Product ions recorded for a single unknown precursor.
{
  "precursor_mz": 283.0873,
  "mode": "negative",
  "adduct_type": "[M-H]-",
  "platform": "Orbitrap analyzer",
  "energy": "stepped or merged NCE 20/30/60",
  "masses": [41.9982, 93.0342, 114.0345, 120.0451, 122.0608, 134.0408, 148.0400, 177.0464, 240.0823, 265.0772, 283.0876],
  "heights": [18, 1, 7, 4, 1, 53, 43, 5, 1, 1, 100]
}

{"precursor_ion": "C16H12FN2O2-", "fragments": "177.0464 C9H6FN2O-; 148.0400 C8H6NO2-; 134.0408 C8H5FN-; 114.0345 C8H4N-; 41.9982 CNO-", "diagnostic_ions": "41.9982 = cyanate", "formula": "C16H13FN2O2", "smiles": "O=C(NCc1cccc(O)c1)c1cc2cc(F)ccc2[nH]1"}
